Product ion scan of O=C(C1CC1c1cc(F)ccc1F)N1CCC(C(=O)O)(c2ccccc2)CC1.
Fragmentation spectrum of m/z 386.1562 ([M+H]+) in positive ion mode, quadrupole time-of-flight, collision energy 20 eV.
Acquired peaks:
153.0515 <25>, 160.1129 <78>, 181.0472 <179>, 204.1028 <23>, 206.1186 <340>, 232.0976 <29>, 340.1515 <645>, 386.1570 <999>
CCS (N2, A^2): 190.7
